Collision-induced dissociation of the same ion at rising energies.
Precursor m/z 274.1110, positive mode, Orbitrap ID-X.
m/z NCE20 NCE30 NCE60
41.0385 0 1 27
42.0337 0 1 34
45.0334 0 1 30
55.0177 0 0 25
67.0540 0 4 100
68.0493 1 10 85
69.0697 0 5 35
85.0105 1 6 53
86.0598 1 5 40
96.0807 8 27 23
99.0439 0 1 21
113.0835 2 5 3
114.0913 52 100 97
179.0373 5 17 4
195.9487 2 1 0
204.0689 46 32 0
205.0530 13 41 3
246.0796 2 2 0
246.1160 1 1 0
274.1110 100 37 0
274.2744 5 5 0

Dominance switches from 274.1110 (C12H20NO4S+) to 67.0540 (C5H7+) across the collision energy range.
1. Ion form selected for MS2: [M+H]+
2. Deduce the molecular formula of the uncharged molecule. C12H19NO4S
3. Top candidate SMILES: O=C(C1CCCCS1(=O)=O)N1CCOCC12CC2
